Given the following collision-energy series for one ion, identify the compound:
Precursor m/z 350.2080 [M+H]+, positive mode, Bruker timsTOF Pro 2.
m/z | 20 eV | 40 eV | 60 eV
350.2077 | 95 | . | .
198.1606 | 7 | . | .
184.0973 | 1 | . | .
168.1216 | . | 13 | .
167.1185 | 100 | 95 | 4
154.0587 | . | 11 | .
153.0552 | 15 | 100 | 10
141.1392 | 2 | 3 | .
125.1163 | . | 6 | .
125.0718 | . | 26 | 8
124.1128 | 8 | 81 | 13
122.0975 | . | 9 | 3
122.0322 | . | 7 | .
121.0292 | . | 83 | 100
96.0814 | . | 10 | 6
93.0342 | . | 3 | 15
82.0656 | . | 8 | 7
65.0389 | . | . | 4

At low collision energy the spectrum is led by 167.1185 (C9H15N2O+); at high energy, 121.0292 (C7H5O2+) takes over.
Which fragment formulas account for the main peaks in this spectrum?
167.1185 C9H15N2O+, 153.0552 C8H9O3+, 125.0718 C6H9N2O+, 124.1128 C8H14N+, 121.0292 C7H5O2+, 93.0342 C6H5O+
Give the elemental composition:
C18H27N3O4
Annotated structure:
C=CCN1CCC(NC(=O)N(C)Cc2cc(C(=O)OC)c(C)o2)CC1
Proposed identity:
methyl 2-methyl-5-{[methyl({[1-(prop-2-en-1-yl)piperidin-4-yl]carbamoyl})amino]methyl}furan-3-carboxylate
